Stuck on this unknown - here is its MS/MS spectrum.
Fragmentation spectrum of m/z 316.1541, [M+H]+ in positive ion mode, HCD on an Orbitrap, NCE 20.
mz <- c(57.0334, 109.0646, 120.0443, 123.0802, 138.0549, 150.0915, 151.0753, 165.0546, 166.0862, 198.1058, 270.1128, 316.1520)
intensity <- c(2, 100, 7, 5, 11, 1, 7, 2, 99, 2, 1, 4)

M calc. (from [M+H]+): 316.1541 - 1.0073 = 315.1468 Da
The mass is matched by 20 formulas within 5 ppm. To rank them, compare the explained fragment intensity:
C18H21NO4 -0.7 ppm, 99%
C13H22ClN5O2 +2.0 ppm, 99%
C12H22N5O3P +2.5 ppm, 99%
C11H21N7O2S -2.9 ppm, 99%
Tie-break: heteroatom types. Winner C18H21NO4 (-0.7 ppm, RDBE 9); runner-up C13H22ClN5O2 needs more element kinds.
Working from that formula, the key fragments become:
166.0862 C9H12NO2+, loss of C9H10O2
151.0753 C9H11O2+, loss of C9H11NO2
138.0549 C7H8NO2+, loss of C11H14O2
123.0802 C8H11O+, loss of C10H11NO3
120.0443 C7H6NO+, loss of C11H16O3
109.0646 C7H9O+, loss of C11H13NO3
Explained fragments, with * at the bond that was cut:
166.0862 *NC(=O)CCc1ccc(CC)o1
151.0753 *C(=O)CCc1ccc(CC)o1
138.0549 *NC(=O)CCc1ccc(*)o1
123.0802 *CCc1ccc(CC)o1
Best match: CCOC(=O)c1ccc(NC(=O)CCc2ccc(CC)o2)cc1 [C18H21NO4]
